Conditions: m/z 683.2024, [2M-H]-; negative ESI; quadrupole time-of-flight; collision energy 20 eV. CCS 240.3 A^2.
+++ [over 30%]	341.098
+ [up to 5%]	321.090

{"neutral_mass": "342.1052", "formula": "C13H13F3N6O2", "precursor_ion": "C26H25F6N12O4-"}
